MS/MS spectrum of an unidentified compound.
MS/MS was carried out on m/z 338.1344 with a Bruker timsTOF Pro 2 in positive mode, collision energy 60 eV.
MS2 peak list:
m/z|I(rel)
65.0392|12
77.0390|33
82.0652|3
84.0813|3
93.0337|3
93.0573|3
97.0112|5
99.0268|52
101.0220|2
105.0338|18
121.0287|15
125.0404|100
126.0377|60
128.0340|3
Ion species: [M+H]+. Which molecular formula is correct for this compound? C16H20FN3O2S. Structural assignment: CCOc1ccc(CNC(=O)NCc2ncc(CC)s2)cc1F.
